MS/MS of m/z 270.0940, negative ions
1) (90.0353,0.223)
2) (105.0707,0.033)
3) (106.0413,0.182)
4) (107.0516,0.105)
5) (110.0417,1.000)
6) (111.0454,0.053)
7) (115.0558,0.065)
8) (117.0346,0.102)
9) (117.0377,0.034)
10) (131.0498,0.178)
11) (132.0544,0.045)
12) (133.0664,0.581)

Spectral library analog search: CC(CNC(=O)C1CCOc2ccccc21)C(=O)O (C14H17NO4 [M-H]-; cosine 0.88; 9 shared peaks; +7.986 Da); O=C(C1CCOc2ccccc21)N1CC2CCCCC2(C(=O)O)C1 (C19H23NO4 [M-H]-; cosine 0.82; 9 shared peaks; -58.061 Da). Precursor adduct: [M-H]-. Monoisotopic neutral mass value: 271.1009. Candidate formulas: C16H14FNO2 (+1.5 ppm), C9H22NO4PS (+2.1 ppm), C9H11F2N7O (+7.2 ppm), C9H19F2N3S2 (+9.0 ppm); 24 CHNOPSFCl formulas within 10 ppm. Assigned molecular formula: C16H14FNO2. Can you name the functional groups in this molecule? amide, benzene ring, aryl fluoride. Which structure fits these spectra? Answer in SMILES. O=C(Nc1ccc(F)cc1)C1CCOc2ccccc21. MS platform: Bruker timsTOF Pro 2. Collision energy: 60 eV. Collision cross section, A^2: 162.9.
